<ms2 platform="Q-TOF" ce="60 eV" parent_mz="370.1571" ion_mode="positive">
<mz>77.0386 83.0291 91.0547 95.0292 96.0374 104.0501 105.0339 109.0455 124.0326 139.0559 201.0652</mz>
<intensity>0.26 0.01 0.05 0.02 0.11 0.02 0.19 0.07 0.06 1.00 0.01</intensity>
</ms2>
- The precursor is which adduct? [M+H]+
- Which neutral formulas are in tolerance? C13H26ClFN5O2P (+0.4 ppm), C9H23ClF3N7O3 (-1.3 ppm), C20H20FN3O3 (+2.6 ppm), C16H29Cl2NO4 (+6.7 ppm), C13H25FN3O6P (+9.0 ppm); 76 CHNOPSFCl formulas within 10 ppm
- Top-ranked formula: C20H20FN3O3
- Assign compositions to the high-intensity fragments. 139.0559 C8H8FO+; 109.0455 C7H6F+; 105.0339 C7H5O+; 96.0374 C6H5F+; 91.0547 C7H7+; 77.0386 C6H5+
- Which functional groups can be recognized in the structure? amide, methoxy, benzene ring, pyrazole, aryl fluoride
- Propose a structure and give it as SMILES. COc1ccc(CN(C)C(=O)c2nn(-c3ccccc3)cc2OC)cc1F
